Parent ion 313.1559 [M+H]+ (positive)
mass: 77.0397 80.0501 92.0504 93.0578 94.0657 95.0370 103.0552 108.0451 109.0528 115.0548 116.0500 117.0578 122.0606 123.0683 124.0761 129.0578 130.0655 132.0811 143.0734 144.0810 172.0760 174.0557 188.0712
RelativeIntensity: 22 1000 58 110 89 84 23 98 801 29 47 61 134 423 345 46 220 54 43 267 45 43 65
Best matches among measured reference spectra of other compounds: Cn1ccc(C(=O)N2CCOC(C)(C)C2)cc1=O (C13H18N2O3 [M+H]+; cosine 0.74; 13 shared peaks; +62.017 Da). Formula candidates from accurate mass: C18H20N2O3 (+3.9 ppm), C14H24F3O2P (+6.5 ppm), C8H24N8OS2 (-9.1 ppm), C18H23ClF2 (+9.6 ppm); 37 CHNOPSFCl formulas within 10 ppm. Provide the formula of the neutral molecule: C18H20N2O3. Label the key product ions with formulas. 144.0810 C10H10N+; 130.0655 C9H8N+; 124.0761 C7H10NO+; 123.0683 C7H9NO+; 122.0606 C7H8NO+; 109.0528 C6H7NO+; 93.0578 C6H7N+; 80.0501 C5H6N+. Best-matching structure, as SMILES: COC(=O)c1cccc2c1CCCN2Cc1cncc(OC)c1. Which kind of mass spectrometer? Bruker timsTOF Pro 2. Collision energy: 60 eV. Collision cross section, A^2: 179.9.
